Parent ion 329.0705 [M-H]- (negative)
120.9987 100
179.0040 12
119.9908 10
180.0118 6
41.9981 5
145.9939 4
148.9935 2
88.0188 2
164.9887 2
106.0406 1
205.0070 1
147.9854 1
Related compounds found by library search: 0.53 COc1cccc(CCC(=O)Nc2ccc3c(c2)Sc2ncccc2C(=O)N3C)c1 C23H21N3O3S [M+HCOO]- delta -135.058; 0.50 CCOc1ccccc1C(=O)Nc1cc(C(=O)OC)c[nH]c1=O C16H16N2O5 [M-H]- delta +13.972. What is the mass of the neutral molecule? 330.0787. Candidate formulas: C16H7FN8 (0.0 ppm), C9H17Cl2FN6O2 (+1.1 ppm), C15H14N4O3S (-2.7 ppm); 40 CHNOPSFCl formulas within 5 ppm. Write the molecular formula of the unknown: C15H14N4O3S. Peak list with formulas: 180.0118 C8H6NO2S-; 145.9939 C7H2N2S-; 120.9987 C6H3NS-; 119.9908 C6H2NS-; 41.9981 CNO-. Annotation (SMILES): COC(=O)c1cc2[nH]c(C(=O)N3Cc4cnn(C)c4C3)cc2s1. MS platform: Orbitrap ID-X. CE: 60% (normalized).
